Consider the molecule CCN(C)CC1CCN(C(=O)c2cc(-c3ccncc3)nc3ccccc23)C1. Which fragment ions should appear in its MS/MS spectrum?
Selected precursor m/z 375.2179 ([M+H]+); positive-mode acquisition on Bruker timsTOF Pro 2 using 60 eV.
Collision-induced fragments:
[205.077,100%] [C14H9N2+],[178.066,12%],[151.055,9%],[177.058,3%],[262.099,3%] [C16H12N3O+],[204.068,3%] [C14H8N2+],[207.091,2%] [C14H11N2+],[179.064,2%]
